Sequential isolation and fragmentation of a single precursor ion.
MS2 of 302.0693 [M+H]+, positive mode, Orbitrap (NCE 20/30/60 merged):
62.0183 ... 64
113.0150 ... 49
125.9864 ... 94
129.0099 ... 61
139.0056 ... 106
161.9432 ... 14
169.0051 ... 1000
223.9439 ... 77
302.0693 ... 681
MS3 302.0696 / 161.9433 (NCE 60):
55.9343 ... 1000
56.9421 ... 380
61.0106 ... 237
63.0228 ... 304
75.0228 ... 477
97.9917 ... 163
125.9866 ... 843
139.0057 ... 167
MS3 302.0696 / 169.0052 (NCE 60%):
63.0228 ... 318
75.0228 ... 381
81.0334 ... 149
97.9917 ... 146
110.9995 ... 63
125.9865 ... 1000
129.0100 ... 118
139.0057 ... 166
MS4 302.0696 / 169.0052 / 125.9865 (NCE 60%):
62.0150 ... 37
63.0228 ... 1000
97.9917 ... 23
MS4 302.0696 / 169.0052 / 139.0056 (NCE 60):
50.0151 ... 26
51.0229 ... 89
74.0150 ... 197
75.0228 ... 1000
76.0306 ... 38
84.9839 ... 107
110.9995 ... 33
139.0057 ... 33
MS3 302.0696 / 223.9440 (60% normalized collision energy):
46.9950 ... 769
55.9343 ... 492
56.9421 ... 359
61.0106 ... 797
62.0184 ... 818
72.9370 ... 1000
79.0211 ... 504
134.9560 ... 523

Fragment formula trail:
C15H13ClN3O2+, minus C7H7N3 gives C8H6ClO2+, minus C2H3O gives C6H3ClO+
{"formula": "C15H12ClN3O2", "smiles": "COc1ccc(Cl)cc1C(=O)Nc1nc2ccccc2[nH]1"}
